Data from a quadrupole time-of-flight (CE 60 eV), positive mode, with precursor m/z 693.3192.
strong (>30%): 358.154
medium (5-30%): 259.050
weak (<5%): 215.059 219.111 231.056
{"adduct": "[2M+Na]+", "neutral_mass": "335.1645", "formula": "C17H22FN3O3", "rdbe": "8", "smiles": "NC(=O)CC(NC(=O)c1ccccc1F)C(=O)NC1CCCCC1"}
